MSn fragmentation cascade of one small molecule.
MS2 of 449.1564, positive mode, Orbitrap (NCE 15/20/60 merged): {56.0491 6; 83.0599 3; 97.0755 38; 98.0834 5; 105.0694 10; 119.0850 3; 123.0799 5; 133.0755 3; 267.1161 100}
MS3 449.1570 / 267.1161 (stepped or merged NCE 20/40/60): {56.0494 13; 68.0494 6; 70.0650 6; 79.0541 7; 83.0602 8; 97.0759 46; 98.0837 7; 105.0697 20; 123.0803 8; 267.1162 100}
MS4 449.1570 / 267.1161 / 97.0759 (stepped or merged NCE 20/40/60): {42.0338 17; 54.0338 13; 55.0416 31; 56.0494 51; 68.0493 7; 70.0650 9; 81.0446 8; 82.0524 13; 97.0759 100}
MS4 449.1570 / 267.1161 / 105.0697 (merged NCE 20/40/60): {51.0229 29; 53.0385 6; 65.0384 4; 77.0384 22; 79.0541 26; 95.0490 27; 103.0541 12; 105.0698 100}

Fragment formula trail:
C20H23F2N6O2S+, minus C7H4F2N4 gives C13H19N2O2S+, minus C8H10O2S gives C5H9N2+
C20H23F2N6O2S+, minus C7H4F2N4 gives C13H19N2O2S+, minus C5H10N2O2S gives C8H9+
Precursor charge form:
[M+H]+
From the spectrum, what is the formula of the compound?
C20H22F2N6O2S
Resolved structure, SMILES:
Cc1ccc(S(=O)(=O)N2CCN(Cc3nnnn3-c3ccc(F)c(F)c3)CC2)c(C)c1
